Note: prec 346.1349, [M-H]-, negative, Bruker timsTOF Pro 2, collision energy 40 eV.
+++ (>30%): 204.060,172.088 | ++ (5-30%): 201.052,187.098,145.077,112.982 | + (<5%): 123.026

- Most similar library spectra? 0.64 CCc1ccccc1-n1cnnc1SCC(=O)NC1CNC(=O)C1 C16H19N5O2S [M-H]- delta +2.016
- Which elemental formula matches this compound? C16H21N5O2S
- Key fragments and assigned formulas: 204.060 C10H10N3S-; 172.088 C10H10N3-; 112.982 C3HN2OS-
- Connectivity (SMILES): CCCNC(=O)NC(=O)CSc1nncn1-c1ccc(C)cc1C
